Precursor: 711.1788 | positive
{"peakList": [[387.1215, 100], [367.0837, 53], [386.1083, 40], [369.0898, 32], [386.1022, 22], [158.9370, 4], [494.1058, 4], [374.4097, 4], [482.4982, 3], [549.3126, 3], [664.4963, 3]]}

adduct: [2M+Na]+
neutral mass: 344.0943
formula: C16H16N4O3S
precursor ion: C32H32N8NaO6S2+
instrument: Bruker timsTOF Pro 2
collision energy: 40 eV
ccs: 260.4
